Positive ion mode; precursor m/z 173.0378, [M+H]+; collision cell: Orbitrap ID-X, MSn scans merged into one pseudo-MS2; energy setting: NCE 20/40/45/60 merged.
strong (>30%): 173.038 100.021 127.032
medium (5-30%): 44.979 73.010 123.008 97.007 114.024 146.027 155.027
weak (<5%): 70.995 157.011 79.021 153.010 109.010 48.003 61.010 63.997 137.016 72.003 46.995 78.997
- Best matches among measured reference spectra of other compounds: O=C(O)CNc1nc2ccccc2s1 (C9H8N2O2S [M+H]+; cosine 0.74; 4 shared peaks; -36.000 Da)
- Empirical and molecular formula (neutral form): C6H8N2O2S
- Fragmentation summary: 127.032 C5H7N2S+; 114.024 C4H6N2S+; 100.021 C4H6NS+
- Which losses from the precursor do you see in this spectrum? CH2O2 (formic acid (or H2O + CO)) to 127.032
- Structural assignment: Cc1csc(NCC(=O)O)n1
